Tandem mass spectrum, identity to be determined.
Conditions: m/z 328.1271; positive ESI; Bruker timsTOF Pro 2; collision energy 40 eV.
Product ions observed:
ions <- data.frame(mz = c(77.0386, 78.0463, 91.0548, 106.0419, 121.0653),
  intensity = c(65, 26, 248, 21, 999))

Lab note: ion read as [M+H]+, so M = 328.1271 - 1.0073 = 327.1198 Da.
Accurate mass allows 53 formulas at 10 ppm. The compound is C15H16F3N3O2 (+1.1 ppm, 8 rings plus double bonds).
Fragment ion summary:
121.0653 C8H9O+, loss of C7H8F3N3O
91.0548 C7H7+, loss of C8H10F3N3O2; benzyl/tropylium
77.0386 C6H5+, loss of C9H12F3N3O2; phenyl
Candidate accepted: CN(Cc1cccc(OC)c1)C(=O)c1[nH]nc(C(F)(F)F)c1C, C15H16F3N3O2.
